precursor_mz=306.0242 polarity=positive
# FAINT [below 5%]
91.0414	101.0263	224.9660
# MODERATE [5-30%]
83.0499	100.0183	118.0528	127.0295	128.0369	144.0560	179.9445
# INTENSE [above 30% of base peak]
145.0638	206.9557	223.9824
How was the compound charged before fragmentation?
[M+H]+
Q: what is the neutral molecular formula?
C13H12BrN3O
Elucidated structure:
Brc1cnc2nc(NC(=O)C3CC3C)ccc2c1
Instrument:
Bruker timsTOF Pro 2
Which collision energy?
60 eV
Collision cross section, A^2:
160.7
